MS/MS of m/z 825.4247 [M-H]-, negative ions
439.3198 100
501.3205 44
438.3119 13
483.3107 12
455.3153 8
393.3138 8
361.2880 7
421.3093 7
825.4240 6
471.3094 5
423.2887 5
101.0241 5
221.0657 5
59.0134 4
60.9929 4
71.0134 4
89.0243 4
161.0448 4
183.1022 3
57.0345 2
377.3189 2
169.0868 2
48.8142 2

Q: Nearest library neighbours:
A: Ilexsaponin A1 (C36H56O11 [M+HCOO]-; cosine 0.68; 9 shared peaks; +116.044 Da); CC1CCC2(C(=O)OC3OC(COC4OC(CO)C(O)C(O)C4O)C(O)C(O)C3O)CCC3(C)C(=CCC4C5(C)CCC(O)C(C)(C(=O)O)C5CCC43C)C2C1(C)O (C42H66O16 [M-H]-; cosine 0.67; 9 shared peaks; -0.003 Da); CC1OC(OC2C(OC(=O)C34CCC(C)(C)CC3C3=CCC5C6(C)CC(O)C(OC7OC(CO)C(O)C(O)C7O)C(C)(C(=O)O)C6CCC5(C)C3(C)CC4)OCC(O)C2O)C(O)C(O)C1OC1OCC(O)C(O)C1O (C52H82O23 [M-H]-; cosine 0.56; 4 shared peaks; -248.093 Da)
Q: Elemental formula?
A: C42H66O16
Q: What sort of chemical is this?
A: Triterpenoids
Q: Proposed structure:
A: CC1(C)CCC2(C(=O)OC3OC(COC4OC(CO)C(O)C(O)C4O)C(O)C(O)C3O)CCC3(C)C(=CCC4C5(C)CCC(O)C(C)(C(=O)O)C5CCC43C)C2C1O
Q: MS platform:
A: Orbitrap ID-X, MSn scans merged into one pseudo-MS2
Q: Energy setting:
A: stepped or merged NCE 20/40/45/60
